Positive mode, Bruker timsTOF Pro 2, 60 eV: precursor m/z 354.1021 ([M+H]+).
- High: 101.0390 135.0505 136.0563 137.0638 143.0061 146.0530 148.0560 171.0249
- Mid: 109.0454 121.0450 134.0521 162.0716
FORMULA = C16H17ClFN3O3
RDBE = 9
SMILES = o1nc(C)cc1CNC(=O)N1CCOC(c2ccc(F)c(Cl)c2)C1
